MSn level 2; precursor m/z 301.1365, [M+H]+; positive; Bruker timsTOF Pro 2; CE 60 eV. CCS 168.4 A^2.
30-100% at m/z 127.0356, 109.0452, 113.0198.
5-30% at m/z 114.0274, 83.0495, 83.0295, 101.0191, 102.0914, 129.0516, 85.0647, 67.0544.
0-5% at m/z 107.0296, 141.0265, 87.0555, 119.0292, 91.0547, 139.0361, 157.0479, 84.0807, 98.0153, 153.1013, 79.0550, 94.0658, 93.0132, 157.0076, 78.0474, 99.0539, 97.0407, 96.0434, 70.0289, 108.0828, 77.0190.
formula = C14H18F2N2O3
smiles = C(CNC(=O)NCC1CCOC1)Oc1ccc(F)c(F)c1
